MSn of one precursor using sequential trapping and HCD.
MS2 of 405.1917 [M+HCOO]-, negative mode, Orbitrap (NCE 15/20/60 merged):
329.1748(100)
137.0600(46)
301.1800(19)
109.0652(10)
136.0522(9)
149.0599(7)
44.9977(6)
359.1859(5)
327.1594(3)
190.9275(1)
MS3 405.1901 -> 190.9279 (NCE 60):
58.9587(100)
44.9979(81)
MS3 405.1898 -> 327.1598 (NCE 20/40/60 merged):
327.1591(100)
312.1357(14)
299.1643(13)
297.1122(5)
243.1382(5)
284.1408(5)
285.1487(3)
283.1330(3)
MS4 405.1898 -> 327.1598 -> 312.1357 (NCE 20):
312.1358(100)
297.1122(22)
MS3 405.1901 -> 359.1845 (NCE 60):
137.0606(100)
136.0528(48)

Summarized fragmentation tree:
C22H29O7- -(C2H6O3)-> C20H23O4- -(CH3)-> C19H20O4-
C22H29O7- -(CH2O2)-> C21H27O5-
Q: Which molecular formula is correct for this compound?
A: C21H28O5
Q: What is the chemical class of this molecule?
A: Lipids and lipid-like molecules > Steroids and steroid derivatives > Hydroxysteroids
Q: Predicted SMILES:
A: CC12CCC(=O)C=C1CCC1C2C(=O)CC2(C)C1CCC2(O)C(=O)CO
Q: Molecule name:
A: cortisone
Q: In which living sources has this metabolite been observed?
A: Homo sapiens
